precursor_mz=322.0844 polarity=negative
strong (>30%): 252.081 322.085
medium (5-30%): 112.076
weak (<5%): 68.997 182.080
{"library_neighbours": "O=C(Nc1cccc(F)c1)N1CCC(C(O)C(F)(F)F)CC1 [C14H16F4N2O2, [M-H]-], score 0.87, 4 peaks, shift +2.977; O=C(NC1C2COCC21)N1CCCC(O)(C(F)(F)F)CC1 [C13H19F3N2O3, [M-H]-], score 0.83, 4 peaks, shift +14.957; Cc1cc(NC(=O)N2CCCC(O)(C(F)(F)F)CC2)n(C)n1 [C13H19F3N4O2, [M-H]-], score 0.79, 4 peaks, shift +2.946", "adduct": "[M-H]-", "formula": "C12H16F3N3O2S", "rdbe": "5", "name": "N-(5-methyl-1,3-thiazol-2-yl)-4-(2,2,2-trifluoro-1-hydroxyethyl)piperidine-1-carboxamide", "smiles": "Cc1cnc(NC(=O)N2CCC(C(O)C(F)(F)F)CC2)s1", "instrument": "Bruker timsTOF Pro 2", "collision_energy": "20 eV", "ccs": "170.9"}
